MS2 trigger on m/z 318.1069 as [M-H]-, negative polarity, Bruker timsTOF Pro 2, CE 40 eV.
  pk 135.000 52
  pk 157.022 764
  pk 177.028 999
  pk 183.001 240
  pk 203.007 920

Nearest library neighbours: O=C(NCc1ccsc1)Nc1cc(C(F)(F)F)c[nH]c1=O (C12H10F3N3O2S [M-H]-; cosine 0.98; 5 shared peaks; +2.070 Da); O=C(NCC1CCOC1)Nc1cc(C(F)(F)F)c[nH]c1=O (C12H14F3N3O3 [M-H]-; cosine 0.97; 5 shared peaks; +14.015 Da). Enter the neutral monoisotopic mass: 319.1144. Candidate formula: C13H16F3N3O3. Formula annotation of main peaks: 203.007 C7H2F3N2O2-; 183.001 C7HF2N2O2-; 177.028 C6H4F3N2O-; 157.022 C6H3F2N2O-. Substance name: 1-[(oxan-3-yl)methyl]-3-[2-oxo-5-(trifluoromethyl)-1,2-dihydropyridin-3-yl]urea. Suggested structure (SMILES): FC(F)(F)c1c[nH]c(=O)c(NC(=O)NCC2CCCOC2)c1.
